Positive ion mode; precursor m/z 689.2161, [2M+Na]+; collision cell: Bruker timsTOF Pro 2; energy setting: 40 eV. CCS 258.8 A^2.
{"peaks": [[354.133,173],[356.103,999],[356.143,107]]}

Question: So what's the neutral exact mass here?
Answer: 333.1147
Question: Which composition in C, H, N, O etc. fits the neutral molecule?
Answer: C16H19N3O3S
Question: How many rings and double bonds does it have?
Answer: 9
